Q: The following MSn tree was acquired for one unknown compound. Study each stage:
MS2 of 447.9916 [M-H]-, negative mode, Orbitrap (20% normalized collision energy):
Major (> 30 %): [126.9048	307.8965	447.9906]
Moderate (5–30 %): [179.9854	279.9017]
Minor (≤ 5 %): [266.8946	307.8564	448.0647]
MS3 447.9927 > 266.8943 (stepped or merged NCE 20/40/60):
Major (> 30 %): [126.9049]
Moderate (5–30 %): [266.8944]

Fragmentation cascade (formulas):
C15H16ClIN3O3- -(C9H13N2O2)-> C6H3ClINO-
{"formula": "C15H17ClIN3O3", "smiles": "C=CC(=O)N1CCN(C(=O)CNc2cc(I)c(Cl)cc2O)CC1", "name": "K-Ras(G12C) inhibitor 12"}
